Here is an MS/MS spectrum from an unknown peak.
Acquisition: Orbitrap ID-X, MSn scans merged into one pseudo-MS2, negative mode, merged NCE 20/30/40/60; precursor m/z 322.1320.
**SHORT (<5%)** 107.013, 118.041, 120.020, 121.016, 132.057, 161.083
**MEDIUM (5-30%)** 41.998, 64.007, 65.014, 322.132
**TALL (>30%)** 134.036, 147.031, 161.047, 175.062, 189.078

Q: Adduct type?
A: [M-H]-
Q: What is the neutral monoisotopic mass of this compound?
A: 323.1382
Q: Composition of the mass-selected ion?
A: C17H16N5O2-
Q: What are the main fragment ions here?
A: 189.078 C9H9N4O-, 175.062 C8H7N4O-, 147.031 C6H3N4O-
Q: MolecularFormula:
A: C17H17N5O2
Q: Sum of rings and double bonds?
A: 12
Q: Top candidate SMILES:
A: O=C(Cn1cnc2nc3n(c2c1=O)CCC3)NCc1ccccc1
Q: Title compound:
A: N-benzyl-2-(4-oxo-4,6,7,8-tetrahydro-3H-pyrrolo[2,1-f]purin-3-yl)acetamide
